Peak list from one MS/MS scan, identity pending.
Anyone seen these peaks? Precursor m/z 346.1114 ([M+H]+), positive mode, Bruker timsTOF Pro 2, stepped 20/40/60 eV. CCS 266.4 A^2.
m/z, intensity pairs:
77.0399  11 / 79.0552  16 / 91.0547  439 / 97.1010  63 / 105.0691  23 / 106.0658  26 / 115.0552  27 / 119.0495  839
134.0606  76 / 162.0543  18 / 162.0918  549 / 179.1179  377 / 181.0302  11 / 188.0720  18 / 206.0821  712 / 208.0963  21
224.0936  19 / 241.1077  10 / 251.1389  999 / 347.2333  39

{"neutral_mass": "345.1035", "precursor_ion": "C18H20NO4S+", "fragments": "134.0606 C8H8NO+, 119.0495 C8H7O+, 91.0547 C7H7+", "diagnostic_ions": "91.0547 = benzyl/tropylium", "formula": "C18H19NO4S", "rdbe": "10", "groups": "carboxylic acid; sulfonamide; benzene ring", "smiles": "O=C(O)C(CNS(=O)(=O)c1ccc(C2CC2)cc1)c1ccccc1", "name": "3-(4-cyclopropylbenzenesulfonamido)-2-phenylpropanoic acid"}
